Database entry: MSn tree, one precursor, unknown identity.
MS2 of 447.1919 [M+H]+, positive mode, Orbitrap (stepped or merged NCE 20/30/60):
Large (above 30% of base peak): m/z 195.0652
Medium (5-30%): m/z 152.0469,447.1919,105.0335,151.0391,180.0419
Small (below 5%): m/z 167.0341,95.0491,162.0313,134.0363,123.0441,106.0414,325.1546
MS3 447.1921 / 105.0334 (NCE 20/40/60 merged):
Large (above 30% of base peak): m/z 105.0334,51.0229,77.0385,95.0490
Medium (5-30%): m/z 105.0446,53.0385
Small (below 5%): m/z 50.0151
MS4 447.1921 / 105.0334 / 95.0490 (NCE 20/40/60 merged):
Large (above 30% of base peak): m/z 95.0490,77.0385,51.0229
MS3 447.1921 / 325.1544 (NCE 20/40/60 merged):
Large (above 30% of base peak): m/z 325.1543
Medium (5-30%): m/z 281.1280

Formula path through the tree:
C26H27N2O5+, minus C19H22N2O4 gives C7H5O+
C26H27N2O5+, minus C7H6O2 gives C19H21N2O3+
Formula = C26H26N2O5
Smiles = COc1ccc(C(=O)Nc2ccc3c(c2)CN(C(=O)c2ccccc2)CC3)c(OC)c1OC
